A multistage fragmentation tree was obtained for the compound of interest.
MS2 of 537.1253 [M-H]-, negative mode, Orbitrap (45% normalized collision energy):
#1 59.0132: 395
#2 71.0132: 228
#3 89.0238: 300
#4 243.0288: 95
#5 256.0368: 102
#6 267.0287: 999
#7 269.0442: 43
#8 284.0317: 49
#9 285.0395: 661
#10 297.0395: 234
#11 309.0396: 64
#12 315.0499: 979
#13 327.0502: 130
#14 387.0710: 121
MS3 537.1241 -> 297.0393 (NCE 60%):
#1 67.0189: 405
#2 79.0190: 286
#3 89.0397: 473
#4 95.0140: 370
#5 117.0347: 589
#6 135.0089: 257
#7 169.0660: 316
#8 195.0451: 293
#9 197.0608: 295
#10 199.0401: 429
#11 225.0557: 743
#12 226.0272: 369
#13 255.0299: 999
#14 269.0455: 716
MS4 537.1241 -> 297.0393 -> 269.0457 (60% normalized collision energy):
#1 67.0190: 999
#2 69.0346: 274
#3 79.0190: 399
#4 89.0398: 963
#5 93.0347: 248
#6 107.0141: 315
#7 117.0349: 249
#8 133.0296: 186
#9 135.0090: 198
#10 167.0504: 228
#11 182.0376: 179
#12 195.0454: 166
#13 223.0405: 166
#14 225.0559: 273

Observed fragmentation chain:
C24H25O14- -(C8H16O8)-> C16H9O6- -(CO)-> C15H9O5-
Formula: C24H26O14
Class: Benzopyrans
Smiles: C1(c2c(O)cc3oc4ccc(O)cc4c(=O)c3c2O)OC(CO)C(O)C(O)C1OC1OCC(O)(CO)C1O
Name: Sibiricaxanthone B
Main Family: Polygalaceae
